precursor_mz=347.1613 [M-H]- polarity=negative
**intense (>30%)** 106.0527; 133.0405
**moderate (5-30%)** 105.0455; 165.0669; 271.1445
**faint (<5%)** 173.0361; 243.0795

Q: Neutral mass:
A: 348.1685
Q: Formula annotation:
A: C18H24N2O5
Q: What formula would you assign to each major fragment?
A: 271.1445 C16H19N2O2-, 173.0361 C9H5N2O2-, 165.0669 C8H9N2O2-, 133.0405 C7H5N2O-, 105.0455 C6H5N2-
Q: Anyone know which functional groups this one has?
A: carboxylic acid, amide, methoxy, carbamate, benzene ring
Q: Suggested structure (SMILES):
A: COC(=O)Nc1ccc(NC(=O)CC2(C(=O)O)CCCCCC2)cc1
Q: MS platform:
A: Bruker timsTOF Pro 2
Q: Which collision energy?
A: 60 eV
Q: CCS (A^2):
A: 256.2
